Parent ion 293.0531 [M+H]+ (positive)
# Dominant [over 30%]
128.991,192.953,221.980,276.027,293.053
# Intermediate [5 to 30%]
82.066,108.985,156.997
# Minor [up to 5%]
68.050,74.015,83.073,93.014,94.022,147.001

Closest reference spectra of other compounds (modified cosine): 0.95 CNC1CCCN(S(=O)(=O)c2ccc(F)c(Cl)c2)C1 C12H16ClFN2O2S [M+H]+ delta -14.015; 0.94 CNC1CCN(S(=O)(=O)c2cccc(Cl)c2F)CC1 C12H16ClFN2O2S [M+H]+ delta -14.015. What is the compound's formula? C11H14ClFN2O2S. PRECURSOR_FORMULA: C11H15ClFN2O2S+. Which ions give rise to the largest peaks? 276.027 C11H12ClFNO2S+, 221.980 C7H6ClFNO2S+, 192.953 C6H3ClFO2S+, 128.991 C6H3ClF+, 82.066 C5H8N+. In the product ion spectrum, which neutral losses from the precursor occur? H3N (ammonia) to 276.027. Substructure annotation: primary amine, sulfonamide, benzene ring, pyrrolidine, aryl fluoride, aryl chloride. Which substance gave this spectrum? 1-[1-(3-chloro-4-fluorobenzenesulfonyl)pyrrolidin-3-yl]methanamine. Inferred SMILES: c1(F)ccc(S(=O)(=O)N2CCC(CN)C2)cc1Cl. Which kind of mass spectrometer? Bruker timsTOF Pro 2. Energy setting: 20/40/60 eV combined. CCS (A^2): 166.1.
